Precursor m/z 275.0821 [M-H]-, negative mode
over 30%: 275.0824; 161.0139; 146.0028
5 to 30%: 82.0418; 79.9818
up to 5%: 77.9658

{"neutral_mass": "276.0892", "formula": "C9H16N4O4S", "smiles": "CCC(C)C(NS(=O)(=O)c1cnn(C)n1)C(=O)O", "name": "(2S,3S)-3-methyl-2-(2-methyl-2H-1,2,3-triazole-4-sulfonamido)pentanoic acid", "instrument": "Bruker timsTOF Pro 2", "collision_energy": "stepped 20/40/60 eV", "ccs": "159.1"}
